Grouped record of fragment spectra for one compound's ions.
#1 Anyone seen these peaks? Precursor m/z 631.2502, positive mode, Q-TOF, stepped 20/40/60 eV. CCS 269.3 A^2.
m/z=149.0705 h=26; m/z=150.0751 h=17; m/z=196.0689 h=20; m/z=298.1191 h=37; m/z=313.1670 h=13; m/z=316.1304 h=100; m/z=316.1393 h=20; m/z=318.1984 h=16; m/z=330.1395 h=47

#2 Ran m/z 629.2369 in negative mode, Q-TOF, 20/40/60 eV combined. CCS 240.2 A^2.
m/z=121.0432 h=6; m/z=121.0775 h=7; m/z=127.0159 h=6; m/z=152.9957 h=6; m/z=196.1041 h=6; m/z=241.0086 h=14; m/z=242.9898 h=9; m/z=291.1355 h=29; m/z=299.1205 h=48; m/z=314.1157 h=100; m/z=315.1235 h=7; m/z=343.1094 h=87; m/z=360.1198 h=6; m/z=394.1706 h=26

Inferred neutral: 315.1215 from 631.2502 as [2M+H]+, 315.1221 from 629.2369 as [2M-H]-
FORMULA: C16H17N3O4
FRAGMENTS: from the [2M+H]+ precursor, 316.1304 C16H18N3O4+; 298.1191 C16H16N3O3+; 149.0705 C8H9N2O+
SMILES: COc1cc(NC(=O)c2cnn3c2CCCC3)ccc1C(=O)O
